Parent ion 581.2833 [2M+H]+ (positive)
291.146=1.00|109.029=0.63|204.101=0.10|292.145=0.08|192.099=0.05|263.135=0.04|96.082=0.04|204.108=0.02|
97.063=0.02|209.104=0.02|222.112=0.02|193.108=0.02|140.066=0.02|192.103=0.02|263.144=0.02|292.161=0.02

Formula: C14H18N4O3
Rdbe: 8
Smiles: Cc1ccoc1C(=O)N1CCCC(O)(Cn2ccnn2)C1
Instrument: Bruker timsTOF Pro 2
Collision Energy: 20/40/60 eV combined
